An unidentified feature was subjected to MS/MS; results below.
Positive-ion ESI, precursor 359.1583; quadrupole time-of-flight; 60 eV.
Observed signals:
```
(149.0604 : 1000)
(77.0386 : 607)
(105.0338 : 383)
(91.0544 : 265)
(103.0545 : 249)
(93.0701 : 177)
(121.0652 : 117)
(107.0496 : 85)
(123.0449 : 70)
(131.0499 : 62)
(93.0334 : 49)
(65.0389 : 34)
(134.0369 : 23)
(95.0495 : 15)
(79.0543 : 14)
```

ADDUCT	[M+H]+
NEUTRAL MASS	358.1504
PRECURSOR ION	C17H22F3N2O3+
FRAGMENTS	105.0338 C7H5O+, 103.0545 C8H7+, 93.0701 C7H9+, 91.0544 C7H7+, 77.0386 C6H5+
DIAGNOSTIC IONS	91.0544 = benzyl/tropylium, 77.0386 = phenyl
FORMULA	C17H21F3N2O3
RDBE	7
GROUPS	amide; secondary amine; benzene ring; piperidine; trifluoromethyl
SMILES	CC(=O)N1CC(NCc2cccc3c2OCCO3)CCC1C(F)(F)F
NAME	1-(5-{[(2,3-dihydro-1,4-benzodioxin-5-yl)methyl]amino}-2-(trifluoromethyl)piperidin-1-yl)ethan-1-one
